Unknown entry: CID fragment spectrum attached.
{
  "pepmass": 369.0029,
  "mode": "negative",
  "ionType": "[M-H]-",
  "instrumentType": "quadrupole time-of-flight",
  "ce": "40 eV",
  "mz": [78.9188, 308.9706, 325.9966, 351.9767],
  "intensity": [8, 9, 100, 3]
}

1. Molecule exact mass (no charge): 370.0099
2. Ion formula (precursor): C13H14BrN4O2S-
3. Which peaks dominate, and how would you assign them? 325.9966 C12H13BrN3OS-, 308.9706 C12H10BrN2OS-, 78.9188 Br-
4. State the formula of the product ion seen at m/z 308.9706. C12H10BrN2OS-
5. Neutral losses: CHNO (isocyanic acid) to 325.9966
6. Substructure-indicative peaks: 78.9188 = bromide
7. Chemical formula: C13H15BrN4O2S
8. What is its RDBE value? 8
9. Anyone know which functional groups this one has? amide; urea; piperidine; thiophene; aryl bromide
10. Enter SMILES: c12cc(C(=O)N3CCC(NC(N)=O)CC3)[nH]c1sc(Br)c2
